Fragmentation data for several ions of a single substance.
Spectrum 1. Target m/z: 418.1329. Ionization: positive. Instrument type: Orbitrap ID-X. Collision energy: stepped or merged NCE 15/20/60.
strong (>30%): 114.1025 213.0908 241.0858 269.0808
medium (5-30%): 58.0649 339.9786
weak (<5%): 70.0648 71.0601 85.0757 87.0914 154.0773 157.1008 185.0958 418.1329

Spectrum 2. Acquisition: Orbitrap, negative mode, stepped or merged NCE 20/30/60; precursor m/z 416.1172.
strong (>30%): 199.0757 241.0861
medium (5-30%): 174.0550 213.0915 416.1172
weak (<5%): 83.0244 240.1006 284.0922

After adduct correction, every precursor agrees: 417.1256 from 418.1329 as [M+H]+; 417.1245 from 416.1172 as [M-H]-.
- What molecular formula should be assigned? C21H23NO6S
- Write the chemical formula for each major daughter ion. from the [M+H]+ precursor, 269.0808 C16H13O4+, 241.0858 C15H13O3+, 213.0908 C14H13O2+, 58.0649 C3H8N+
- Enter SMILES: Cc1coc2c1c(C)cc1oc(=O)c(CC(=O)NC3(C)CCS(=O)(=O)C3)c(C)c12
- Proposed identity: N-(3-methyl-1,1-dioxidotetrahydro-3-thienyl)-2-(3,4,9-trimethyl-7-oxo-7H-furo[2,3-f]chromen-8-yl)acetamide
